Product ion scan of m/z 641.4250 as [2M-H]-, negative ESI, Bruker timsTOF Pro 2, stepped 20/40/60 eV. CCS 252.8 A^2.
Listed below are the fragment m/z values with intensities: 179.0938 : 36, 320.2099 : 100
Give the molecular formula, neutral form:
C16H27N5O2
Output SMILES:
CC(C)(C)c1nc(CNC(=O)N2CCC3(CCOCC3)C2)n[nH]1
